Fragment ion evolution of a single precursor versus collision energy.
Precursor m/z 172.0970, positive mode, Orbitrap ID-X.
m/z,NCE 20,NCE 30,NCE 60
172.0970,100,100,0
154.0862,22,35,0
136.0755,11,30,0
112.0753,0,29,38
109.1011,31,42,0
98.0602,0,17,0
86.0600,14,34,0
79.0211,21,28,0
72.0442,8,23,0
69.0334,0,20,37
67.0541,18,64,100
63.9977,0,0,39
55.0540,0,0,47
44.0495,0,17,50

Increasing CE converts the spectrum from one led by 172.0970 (C8H14NO3+) to one led by 67.0541 (C5H7+).
1. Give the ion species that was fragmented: [M+H-H2O]+
2. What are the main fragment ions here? 154.0862 C8H12NO2+; 136.0755 C8H10NO+; 112.0753 C6H10NO+; 98.0602 C5H8NO+; 86.0600 C4H8NO+; 72.0442 C3H6NO+; 69.0334 C4H5O+; 67.0541 C5H7+
3. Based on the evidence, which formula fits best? C8H15NO4
4. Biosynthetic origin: Alkaloids / Lysine alkaloids
5. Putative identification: castanospermine
6. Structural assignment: OC1CN2CCC(O)C2C(O)C1O
